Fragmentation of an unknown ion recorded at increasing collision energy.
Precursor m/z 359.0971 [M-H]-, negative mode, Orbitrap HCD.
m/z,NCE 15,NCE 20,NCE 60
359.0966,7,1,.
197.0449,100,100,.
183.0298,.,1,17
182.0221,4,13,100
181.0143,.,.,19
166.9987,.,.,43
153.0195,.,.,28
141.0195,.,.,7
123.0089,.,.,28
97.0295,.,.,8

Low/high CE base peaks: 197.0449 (C9H9O5-) / 182.0221 (C8H6O5-).
fragments: 197.0449 C9H9O5-; 183.0298 C8H7O5-; 182.0221 C8H6O5-; 181.0143 C8H5O5-; 153.0195 C7H5O4-; 123.0089 C6H3O3-
formula: C15H20O10
class: Tannins / Hydrolyzable tannins
smiles: COc1cc(C(=O)OC2OC(CO)C(O)C(O)C2O)cc(O)c1OC
